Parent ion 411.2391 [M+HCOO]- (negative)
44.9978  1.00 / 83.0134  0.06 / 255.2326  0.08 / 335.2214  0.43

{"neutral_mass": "366.2406", "formula": "C21H34O5", "precursor_ion": "C22H35O7-", "fragments": "335.2214 C20H31O4-; 83.0134 C4H3O2-", "class": "Steroids and steroid derivatives / Hydroxysteroids", "name": "Allotetrahydrocortisol", "smiles": "C1(O)CC2(C)C(CCC2(O)C(=O)CO)C2CCC3CC(O)CCC3(C)C12", "instrument": "Orbitrap ID-X", "collision_energy": "30% (normalized)"}
